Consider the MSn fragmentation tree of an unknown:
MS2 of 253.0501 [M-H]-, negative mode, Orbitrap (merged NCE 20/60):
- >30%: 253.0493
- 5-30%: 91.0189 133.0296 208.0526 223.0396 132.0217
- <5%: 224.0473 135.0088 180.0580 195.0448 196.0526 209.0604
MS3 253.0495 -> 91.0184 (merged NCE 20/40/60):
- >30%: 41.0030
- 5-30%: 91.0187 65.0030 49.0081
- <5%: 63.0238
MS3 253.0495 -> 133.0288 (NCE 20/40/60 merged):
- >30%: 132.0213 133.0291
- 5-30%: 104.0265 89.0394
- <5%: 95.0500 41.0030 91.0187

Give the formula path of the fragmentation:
C15H9O4- -(C9H6O3)-> C6H3O-
C15H9O4- -(C7H4O2)-> C8H5O2-
1. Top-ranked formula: C15H10O4
2. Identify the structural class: Isoflavonoids / Isoflav-2-enes
3. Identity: daidzein
4. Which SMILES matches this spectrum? O=c1c(-c2ccc(O)cc2)coc2cc(O)ccc12
